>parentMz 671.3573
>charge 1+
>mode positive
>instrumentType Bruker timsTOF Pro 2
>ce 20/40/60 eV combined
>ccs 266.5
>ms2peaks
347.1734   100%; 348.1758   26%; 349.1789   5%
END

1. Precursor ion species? [2M+Na]+
2. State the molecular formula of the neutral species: C20H24N2O2
3. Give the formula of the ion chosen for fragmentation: C40H48N4NaO4+
4. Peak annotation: 347.1734 C20H24N2NaO2+
